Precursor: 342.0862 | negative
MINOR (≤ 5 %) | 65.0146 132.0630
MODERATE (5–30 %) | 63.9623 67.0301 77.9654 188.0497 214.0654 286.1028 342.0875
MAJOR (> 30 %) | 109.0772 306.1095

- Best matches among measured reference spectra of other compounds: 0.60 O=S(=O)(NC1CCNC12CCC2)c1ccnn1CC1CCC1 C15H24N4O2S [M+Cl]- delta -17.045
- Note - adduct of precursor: [M+Cl]-
- Which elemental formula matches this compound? C12H19F2N3O2S
- Major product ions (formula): 306.1095 C12H18F2N3O2S-, 286.1028 C12H17FN3O2S-, 188.0497 C6H10N3O2S-, 109.0772 C6H9N2-, 67.0301 C3H3N2-
- Molecular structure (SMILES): CC(C)n1cc(S(=O)(=O)NC2CCC(F)(F)CC2)cn1
- Which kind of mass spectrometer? Orbitrap ID-X, MSn scans merged into one pseudo-MS2
- Energy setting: merged NCE 15/20/40/60
